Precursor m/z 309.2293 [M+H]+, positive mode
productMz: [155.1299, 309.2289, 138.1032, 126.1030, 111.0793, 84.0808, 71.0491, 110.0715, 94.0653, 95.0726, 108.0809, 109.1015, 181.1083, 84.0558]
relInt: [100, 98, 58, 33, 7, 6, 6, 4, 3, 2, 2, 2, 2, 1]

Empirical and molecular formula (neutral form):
C16H28N4O2
Major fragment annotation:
155.1299 C7H15N4+; 138.1032 C7H12N3+; 126.1030 C6H12N3+
Which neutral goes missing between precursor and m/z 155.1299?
C9H14O2
Structure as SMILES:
CC(C)c1nnc(CNC(=O)C2CCCOC2C(C)C)n1C
Instrument:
Bruker timsTOF Pro 2
Collision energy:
20/40/60 eV combined
Collision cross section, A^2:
177.5
